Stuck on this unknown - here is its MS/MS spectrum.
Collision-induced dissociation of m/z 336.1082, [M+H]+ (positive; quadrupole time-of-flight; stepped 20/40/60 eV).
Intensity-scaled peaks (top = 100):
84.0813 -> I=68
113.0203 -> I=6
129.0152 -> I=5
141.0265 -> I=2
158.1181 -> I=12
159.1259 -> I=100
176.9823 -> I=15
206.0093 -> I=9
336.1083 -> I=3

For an [M+H]+ ion, the uncharged species has mass 336.1082 - 1.0073 = 335.1009 Da.
formula_candidates=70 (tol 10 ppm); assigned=C14H19F2NO4S; error=+1.9 ppm; rdbe=5
Identify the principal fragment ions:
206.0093 C7H6F2NO2S+, loss of C7H14O2
176.9823 C6H3F2O2S+, loss of C8H17NO2
159.1259 C8H17NO2+, loss of C6H3F2O2S
158.1181 C8H16NO2+, loss of C6H4F2O2S
113.0203 C6H3F2+, loss of C8H17NO4S
84.0813 C5H10N+, loss of C9H10F2O4S
Substructure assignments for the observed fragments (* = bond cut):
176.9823 *S(=O)(=O)c1c(F)cccc1F
159.1259 *N1CC(COC)OC(C)(C)C1
158.1181 *N1CC(COC)OC(C)(C)C1
113.0203 *c1c(F)cccc1F
We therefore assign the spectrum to COCC1CN(S(=O)(=O)c2c(F)cccc2F)CC(C)(C)O1, a compound of formula C14H19F2NO4S.
